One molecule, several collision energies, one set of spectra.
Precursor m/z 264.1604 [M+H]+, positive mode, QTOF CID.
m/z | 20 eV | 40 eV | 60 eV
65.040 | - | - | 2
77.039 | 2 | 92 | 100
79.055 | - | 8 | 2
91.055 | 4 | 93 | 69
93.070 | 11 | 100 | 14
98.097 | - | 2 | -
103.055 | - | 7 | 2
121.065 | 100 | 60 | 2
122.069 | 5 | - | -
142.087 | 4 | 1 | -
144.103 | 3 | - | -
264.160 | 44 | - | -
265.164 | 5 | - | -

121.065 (C8H9O+) is most intense at low collision energy but is overtaken by 77.039 (C6H5+) at high collision energy.
1. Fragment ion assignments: 121.065 C8H9O+, 93.070 C7H9+, 91.055 C7H7+, 77.039 C6H5+
2. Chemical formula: C15H21NO3
3. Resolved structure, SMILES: CC1CC(C(=O)O)CN(Cc2ccc(CO)cc2)C1
